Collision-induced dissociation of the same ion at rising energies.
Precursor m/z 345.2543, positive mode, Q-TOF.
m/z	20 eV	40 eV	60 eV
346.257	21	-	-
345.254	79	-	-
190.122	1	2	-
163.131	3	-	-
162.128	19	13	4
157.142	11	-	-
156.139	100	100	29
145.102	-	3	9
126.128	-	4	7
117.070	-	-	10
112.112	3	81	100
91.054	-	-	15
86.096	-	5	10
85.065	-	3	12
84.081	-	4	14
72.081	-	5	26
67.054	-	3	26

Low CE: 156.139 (C9H18NO+) most intense. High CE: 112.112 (C7H14N+) most intense.
Adduct: [M+H]+
Fragments: 162.128 C11H16N+; 156.139 C9H18NO+; 117.070 C9H9+; 112.112 C7H14N+; 91.054 C7H7+; 85.065 C5H9O+; 84.081 C5H10N+; 72.081 C4H10N+
Formula: C21H32N2O2
Smiles: CC(C)C(NC1CCOCC1)C(=O)N1CC(c2ccccc2)CC1C
